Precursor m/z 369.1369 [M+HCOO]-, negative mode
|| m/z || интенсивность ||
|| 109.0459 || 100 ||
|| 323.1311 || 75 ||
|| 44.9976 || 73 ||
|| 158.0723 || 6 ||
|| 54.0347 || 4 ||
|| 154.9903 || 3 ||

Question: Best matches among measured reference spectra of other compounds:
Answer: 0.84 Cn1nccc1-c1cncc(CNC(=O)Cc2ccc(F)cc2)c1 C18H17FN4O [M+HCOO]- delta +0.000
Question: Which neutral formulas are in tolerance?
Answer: C18H17FN4O (+0.2 ppm), C8H15F3N10O (+1.4 ppm), C10H21FN6O3S (+2.2 ppm), C21H16N4 (+3.7 ppm), C11H14F2N10 (+4.9 ppm); 23 CHNOPSFCl formulas within 5 ppm
Question: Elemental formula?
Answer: C18H17FN4O
Question: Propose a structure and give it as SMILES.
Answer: c1cc(F)ccc1CC(=O)NCc1cc(-c2ccccn2)nn1C
Question: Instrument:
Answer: Orbitrap ID-X, MSn scans merged into one pseudo-MS2
Question: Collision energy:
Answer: stepped or merged NCE 15/20/40/60
